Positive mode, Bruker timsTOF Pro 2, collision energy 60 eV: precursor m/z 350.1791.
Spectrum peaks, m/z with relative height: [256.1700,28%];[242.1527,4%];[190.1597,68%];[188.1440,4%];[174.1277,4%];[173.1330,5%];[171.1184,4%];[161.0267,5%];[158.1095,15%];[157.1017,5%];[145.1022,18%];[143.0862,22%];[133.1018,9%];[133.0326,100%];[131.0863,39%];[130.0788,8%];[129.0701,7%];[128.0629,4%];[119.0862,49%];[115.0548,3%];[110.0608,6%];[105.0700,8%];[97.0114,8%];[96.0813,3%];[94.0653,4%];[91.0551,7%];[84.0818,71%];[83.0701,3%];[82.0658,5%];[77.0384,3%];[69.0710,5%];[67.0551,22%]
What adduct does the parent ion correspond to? [M+H]+. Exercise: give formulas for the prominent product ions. 190.1597 C13H20N+; 133.0326 C5H9O2S+; 131.0863 C10H11+; 119.0862 C9H11+; 84.0818 C5H10N+. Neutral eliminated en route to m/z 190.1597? C6H8O3S. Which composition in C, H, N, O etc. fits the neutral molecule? C19H27NO3S. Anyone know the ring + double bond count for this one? 7. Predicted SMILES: Cc1cc(C)cc(C2CCN(C(=O)C3CCS(=O)(=O)CC3)CC2)c1.
